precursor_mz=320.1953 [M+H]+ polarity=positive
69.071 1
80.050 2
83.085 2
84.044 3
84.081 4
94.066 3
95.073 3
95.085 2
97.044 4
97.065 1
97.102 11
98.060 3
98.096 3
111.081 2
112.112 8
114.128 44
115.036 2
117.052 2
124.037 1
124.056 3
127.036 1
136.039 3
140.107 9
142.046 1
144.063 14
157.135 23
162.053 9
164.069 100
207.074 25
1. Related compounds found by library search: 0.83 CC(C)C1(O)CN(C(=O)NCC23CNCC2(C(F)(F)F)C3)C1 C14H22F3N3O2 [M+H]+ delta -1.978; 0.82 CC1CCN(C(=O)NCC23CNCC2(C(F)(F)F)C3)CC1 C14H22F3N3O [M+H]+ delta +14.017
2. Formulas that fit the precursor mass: C15H24F3N3O (+2.7 ppm), C13H21N9O (+3.5 ppm), C10H25N9OS (-7.1 ppm), C8H21F4N9 (+7.6 ppm); 16 CHNOPSFCl formulas within 10 ppm
3. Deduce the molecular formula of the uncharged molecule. C15H24F3N3O
4. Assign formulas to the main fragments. 207.074 C8H10F3N2O+; 164.069 C7H9F3N+; 157.135 C8H17N2O+; 114.128 C7H16N+; 97.102 C7H13+
5. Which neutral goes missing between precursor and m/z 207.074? C7H15N
6. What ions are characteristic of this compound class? 84.081 = tetrahydropyridinium (piperidine type)
7. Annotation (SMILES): C12(C(F)(F)F)CNCC1(CNC(=O)N1CC(CC)(CC)C1)C2
8. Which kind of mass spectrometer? Bruker timsTOF Pro 2
9. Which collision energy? 40 eV
10. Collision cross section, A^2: 173.0
